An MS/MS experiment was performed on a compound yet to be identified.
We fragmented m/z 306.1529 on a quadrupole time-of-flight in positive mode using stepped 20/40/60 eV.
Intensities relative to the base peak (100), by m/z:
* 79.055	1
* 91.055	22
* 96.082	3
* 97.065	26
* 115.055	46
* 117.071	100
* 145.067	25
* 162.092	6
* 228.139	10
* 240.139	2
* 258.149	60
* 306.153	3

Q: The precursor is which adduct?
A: [M+H]+
Q: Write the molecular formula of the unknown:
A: C17H23NO2S
Q: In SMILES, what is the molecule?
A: CSC1(CNC(=O)C2(c3ccccc3)CC2)CCOCC1
